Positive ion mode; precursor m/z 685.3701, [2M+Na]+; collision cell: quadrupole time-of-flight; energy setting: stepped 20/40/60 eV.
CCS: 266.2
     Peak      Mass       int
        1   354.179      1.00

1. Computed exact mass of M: 331.1896
2. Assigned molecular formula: C18H25N3O3
3. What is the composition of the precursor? C36H50N6NaO6+
